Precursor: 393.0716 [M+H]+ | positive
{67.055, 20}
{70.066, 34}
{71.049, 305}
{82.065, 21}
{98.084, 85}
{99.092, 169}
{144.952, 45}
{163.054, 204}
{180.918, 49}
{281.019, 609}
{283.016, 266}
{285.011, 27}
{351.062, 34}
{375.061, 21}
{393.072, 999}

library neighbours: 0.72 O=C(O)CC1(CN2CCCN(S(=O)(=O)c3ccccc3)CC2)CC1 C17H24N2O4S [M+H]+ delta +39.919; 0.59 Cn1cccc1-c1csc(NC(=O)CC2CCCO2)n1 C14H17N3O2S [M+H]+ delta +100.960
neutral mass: 392.0631
formula: C15H21ClN2O4S2
fragments: 351.062 C13H20ClN2O3S2+, 281.019 C9H14ClN2O2S2+, 180.918 C4H2ClO2S2+, 99.092 C5H11N2+, 98.084 C5H10N2+, 71.049 C4H7O+, 70.066 C4H8N+
rdbe: 6
smiles: O=C(CC1CCCO1)N1CCCN(S(=O)(=O)c2ccc(Cl)s2)CC1
instrument: Bruker timsTOF Pro 2
collision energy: 20/40/60 eV combined
ccs: 183.4
